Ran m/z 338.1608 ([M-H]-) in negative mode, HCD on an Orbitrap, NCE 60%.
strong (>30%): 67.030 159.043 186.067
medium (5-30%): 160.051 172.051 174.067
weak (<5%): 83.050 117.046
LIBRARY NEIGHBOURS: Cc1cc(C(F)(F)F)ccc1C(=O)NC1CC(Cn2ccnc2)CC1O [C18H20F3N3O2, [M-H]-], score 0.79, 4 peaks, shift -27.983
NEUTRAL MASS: 339.1695
FORMULA: C18H21N5O2
FRAGMENTS: 186.067 C10H8N3O-, 159.043 C8H5N3O-, 67.030 C3H3N2-
SMILES: c1(NC2CC(Cn3ccnc3)CC2O)ncnc2c(OC)cccc12
